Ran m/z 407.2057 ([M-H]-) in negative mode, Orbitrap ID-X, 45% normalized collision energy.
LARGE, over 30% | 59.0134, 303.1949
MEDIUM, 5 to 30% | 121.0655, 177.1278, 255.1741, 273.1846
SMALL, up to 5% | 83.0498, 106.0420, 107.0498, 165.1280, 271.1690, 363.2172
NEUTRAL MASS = 408.2148
PRECURSOR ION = C22H31O7-
FRAGMENTS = 303.1949 C19H27O3-, 273.1846 C18H25O2-, 255.1741 C18H23O-, 177.1278 C12H17O-, 165.1280 C11H17O-, 121.0655 C8H9O-, 107.0498 C7H7O-, 59.0134 C2H3O2-
DIAGNOSTIC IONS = 59.0134 = acetate or sugar cross-ring ion
FORMULA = C22H32O7
RDBE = 7
CLASS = Naphthofurans
GROUPS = ester; lactone; alcohol
SMILES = CC(=O)OC1C(O)C2C(C)C3=CC(=O)OC3(O)CC2C2(C)CCCC(C)(CO)C12
